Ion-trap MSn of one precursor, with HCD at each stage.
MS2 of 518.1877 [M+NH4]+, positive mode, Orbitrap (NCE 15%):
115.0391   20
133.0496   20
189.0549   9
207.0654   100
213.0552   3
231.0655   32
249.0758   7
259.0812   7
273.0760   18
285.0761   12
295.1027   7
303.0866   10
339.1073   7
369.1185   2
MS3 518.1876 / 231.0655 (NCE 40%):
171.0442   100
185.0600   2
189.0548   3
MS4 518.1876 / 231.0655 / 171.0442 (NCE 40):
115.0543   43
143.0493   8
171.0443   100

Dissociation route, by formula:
C22H32NO13+, minus C9H21NO9 gives C13H11O4+, minus C2H4O2 gives C11H7O2+
formula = C22H28O13
smiles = O=C(O)CCc1cc2ccoc2cc1OC1OC(COC2OCC(O)(CO)C2O)C(O)C(O)C1O
